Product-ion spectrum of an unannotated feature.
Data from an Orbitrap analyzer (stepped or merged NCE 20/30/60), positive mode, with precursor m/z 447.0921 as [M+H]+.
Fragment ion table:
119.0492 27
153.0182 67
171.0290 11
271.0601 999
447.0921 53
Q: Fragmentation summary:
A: 271.0601 C15H11O5+, 153.0182 C7H5O4+
Q: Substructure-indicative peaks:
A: 153.0182 = flavonoid A-ring RDA ion (1,3A+)
Q: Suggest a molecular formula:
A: C21H18O11
Q: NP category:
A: Shikimates and Phenylpropanoids > Flavonoids > Flavones
Q: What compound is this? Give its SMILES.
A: c1(O)cc(OC2OC(C(=O)O)C(O)C(O)C2O)cc2oc(-c3ccc(O)cc3)cc(=O)c12
Q: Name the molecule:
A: apigenin-7-O-glucuronide
Q: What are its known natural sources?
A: Tanacetum parthenium, Scutellaria baicalensis and 61 more
